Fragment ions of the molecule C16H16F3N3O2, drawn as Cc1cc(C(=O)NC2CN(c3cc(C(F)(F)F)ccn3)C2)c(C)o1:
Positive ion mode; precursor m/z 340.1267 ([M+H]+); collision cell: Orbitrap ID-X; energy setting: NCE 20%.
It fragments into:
m/z: 123.044, relInt: 17, label: C7H7O2+; m/z: 175.048, relInt: 2, label: C7H6F3N2+; m/z: 201.063, relInt: 20, label: C9H8F3N2+; m/z: 219.074, relInt: 6; m/z: 340.126, relInt: 100, label: C16H17F3N3O2+
